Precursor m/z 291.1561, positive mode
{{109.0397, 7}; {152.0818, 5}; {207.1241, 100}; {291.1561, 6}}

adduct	[M+H]+
formula	C13H18N6O2
smiles	Cc1nc(CN2CCN(C(=O)c3ccnn3C)CC2)no1
instrument	Orbitrap ID-X
collision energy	NCE 20
